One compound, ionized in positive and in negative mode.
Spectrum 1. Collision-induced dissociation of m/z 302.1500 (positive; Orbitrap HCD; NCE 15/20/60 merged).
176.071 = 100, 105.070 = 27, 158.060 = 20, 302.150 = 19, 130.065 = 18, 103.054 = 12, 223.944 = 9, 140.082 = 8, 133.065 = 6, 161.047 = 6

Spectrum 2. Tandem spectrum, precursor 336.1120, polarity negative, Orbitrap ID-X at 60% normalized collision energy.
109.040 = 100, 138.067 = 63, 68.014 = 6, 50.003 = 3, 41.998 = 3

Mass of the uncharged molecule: 301.1427 from 302.1500 as [M+H]+; 301.1426 from 336.1120 as [M+Cl]-.
- Top-ranked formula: C16H19N3O3
- Major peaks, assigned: from the [M+H]+ precursor, 176.071 C10H10NO2+, 158.060 C10H8NO+, 130.065 C9H8N+, 105.070 C8H9+, 103.054 C8H7+
- Any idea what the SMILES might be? CCc1onc(C)c1NC(=O)N1CCc2ccc(O)cc2C1
